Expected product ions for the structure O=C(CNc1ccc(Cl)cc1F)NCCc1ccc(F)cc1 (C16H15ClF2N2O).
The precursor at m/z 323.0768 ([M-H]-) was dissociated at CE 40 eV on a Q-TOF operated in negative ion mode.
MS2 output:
109.0463:26 110.9992:4 115.0302:8 138.0148:4 151.0068:100 179.0029:5 181.0159:35 182.0272:5
CCS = 180.5
